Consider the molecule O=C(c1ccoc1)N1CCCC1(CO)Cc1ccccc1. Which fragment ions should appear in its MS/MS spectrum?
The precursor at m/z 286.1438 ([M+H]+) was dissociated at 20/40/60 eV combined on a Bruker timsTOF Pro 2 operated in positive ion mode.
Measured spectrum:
Moderate at m/z 91.0547 [C7H7+] 124.0398 [C6H6NO2+] 129.0704 [C10H9+] 157.1019 [C12H13+] 174.1283 [C12H16N+] 268.1339 [C17H18NO2+] 286.1444 [C17H20NO3+].
Major at m/z 95.0133 [C5H3O2+].
